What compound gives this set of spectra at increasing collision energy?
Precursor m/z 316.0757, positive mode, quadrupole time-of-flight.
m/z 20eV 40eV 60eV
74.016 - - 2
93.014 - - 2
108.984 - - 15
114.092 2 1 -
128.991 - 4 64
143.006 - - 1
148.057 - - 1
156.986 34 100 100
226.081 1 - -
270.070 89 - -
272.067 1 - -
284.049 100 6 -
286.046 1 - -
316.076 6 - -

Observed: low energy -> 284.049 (C13H12ClFNO3+) base peak; high energy -> 156.986 (C7H3ClFO+) base peak.
1. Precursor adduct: [M+H]+
2. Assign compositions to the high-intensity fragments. 284.049 C13H12ClFNO3+, 270.070 C13H14ClFNO2+, 156.986 C7H3ClFO+, 128.991 C6H3ClF+, 108.984 C6H2Cl+
3. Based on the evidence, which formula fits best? C14H15ClFNO4
4. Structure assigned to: 1-(2-chloro-6-fluorobenzoyl)-2-(methoxymethyl)pyrrolidine-2-carboxylic acid
5. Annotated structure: COCC1(C(=O)O)CCCN1C(=O)c1c(F)cccc1Cl
